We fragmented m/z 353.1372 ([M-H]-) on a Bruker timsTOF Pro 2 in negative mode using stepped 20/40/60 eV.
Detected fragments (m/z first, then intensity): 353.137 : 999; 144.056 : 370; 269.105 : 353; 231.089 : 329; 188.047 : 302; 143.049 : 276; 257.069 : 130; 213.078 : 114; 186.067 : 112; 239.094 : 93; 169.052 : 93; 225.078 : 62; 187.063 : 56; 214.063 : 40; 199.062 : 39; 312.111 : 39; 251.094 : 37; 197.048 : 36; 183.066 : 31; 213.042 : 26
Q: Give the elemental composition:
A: C17H18N6O3
Q: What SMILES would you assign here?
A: Cc1noc(C2C(C)OCCN2C(=O)c2cccc(-c3ncn[nH]3)c2)n1
